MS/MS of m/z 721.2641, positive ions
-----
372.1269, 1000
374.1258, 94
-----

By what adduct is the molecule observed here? [2M+Na]+
Neutral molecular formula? C16H20FN5OS
Which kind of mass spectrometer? Bruker timsTOF Pro 2
CE: 20 eV
Collision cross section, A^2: 252.0
